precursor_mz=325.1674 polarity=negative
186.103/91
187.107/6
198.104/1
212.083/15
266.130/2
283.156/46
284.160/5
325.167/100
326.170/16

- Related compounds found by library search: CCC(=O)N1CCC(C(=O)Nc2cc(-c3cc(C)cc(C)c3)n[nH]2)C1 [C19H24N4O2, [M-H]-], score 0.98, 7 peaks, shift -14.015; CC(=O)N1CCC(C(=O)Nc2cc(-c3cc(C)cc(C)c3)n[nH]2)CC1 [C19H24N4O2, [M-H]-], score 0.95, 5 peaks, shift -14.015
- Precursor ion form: [M-H]-
- Suggest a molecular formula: C18H22N4O2
- For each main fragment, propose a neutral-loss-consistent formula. 283.156 C16H19N4O-; 212.083 C12H10N3O-; 186.103 C11H12N3-
- What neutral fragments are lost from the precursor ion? C2H2O (ketene) to 283.156
- Any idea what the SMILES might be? Cc1cc(C)cc(-c2cc(NC(=O)C3CCN(C(C)=O)C3)[nH]n2)c1
- Which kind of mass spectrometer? Bruker timsTOF Pro 2
- Which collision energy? stepped 20/40/60 eV
- Collision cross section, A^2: 203.2
